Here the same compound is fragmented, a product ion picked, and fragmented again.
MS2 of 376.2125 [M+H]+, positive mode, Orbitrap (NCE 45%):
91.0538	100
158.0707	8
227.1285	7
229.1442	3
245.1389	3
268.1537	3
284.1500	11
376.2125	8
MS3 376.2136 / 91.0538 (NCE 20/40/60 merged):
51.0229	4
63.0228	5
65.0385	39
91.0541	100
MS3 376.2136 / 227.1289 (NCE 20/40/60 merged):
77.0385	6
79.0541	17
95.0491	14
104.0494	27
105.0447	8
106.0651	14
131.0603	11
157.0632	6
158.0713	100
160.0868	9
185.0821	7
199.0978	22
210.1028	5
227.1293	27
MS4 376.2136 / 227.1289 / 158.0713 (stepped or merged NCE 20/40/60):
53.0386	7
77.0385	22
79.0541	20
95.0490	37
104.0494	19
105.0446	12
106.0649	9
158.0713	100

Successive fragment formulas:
C22H26N5O+, minus C15H19N5O gives C7H7+
C22H26N5O+, minus C9H11NO gives C13H15N4+, minus C4H7N gives C9H8N3+
{"formula": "C22H25N5O", "name": "N-BENZYL-N,5,7-TRIMETHYL-4-(PYRROLIDIN-1-YL)PYRIDO[2,3-D]PYRIMIDINE-2-CARBOXAMIDE", "smiles": "CN(Cc1ccccc1)C(=O)c1nc(N2CCCC2)c2c(C)cc(C)nc2n1"}
